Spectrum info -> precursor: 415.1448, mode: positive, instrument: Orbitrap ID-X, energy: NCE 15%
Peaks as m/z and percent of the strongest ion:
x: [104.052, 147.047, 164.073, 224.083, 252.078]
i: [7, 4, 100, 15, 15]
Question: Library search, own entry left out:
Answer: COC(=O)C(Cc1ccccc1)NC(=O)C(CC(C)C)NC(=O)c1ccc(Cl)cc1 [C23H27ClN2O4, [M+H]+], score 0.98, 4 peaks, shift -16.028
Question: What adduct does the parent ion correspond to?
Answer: [M+H]+
Question: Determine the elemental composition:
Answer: C19H27ClN2O4S
Question: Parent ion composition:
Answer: C19H28ClN2O4S+
